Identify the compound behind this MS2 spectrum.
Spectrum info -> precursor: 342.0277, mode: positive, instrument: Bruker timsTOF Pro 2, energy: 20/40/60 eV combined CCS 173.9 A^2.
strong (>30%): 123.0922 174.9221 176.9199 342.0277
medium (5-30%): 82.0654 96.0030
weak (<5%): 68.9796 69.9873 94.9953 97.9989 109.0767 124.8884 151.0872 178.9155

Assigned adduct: [M+H]+. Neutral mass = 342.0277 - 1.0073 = 341.0204 Da.
Elemental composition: C13H16BrN3OS, +2.0 ppm, RDBE 7.
Assigned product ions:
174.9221 C5H4BrS+, loss of C8H13N3O
151.0872 C8H11N2O+, loss of C5H6BrNS
123.0922 C7H11N2+, loss of C6H6BrNOS
96.0030 C5H4S+, loss of C8H13BrN3O
94.9953 C5H3S+, loss of C8H14BrN3O
Portions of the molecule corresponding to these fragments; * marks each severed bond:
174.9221 *Cc1cc(Br)cs1
151.0872 *C(=O)Cc1c(C)nn(C)c1C
123.0922 *Cc1c(C)nn(C)c1C
96.0030 *Cc1cc(*)cs1
Record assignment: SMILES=Cc1nn(C)c(C)c1CC(=O)NCc1cc(Br)cs1; formula=C13H16BrN3OS
